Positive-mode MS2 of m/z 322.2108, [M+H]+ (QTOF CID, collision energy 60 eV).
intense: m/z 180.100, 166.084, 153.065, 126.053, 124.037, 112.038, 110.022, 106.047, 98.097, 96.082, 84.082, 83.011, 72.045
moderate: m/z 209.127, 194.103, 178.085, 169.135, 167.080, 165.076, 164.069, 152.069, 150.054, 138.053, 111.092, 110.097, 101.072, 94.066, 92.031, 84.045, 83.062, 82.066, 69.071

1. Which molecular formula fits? C15H26F3N3O
2. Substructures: amide, tertiary amine, piperazine, trifluoromethyl
3. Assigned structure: C1CCC(NC(=O)CN2CCN(CC(F)(F)F)CC2(C)C)C1
